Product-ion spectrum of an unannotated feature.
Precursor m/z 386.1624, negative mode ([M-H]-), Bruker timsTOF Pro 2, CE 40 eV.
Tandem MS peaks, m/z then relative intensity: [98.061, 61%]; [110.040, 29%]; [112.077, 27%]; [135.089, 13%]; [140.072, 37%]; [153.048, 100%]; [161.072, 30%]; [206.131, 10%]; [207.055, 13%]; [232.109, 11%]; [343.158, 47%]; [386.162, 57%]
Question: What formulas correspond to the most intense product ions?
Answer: 343.158 C18H20FN4O2-; 153.048 C7H6FN2O-; 98.061 C5H8NO-
Question: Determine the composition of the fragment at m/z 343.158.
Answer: C18H20FN4O2-
Question: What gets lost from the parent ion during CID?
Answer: CHNO (isocyanic acid) to 343.158
Question: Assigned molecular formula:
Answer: C19H22FN5O3
Question: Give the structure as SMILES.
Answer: CCN1C(=O)CCC(C(=O)Nc2ccc(F)c(C(N)=O)c2)C1c1cnn(C)c1
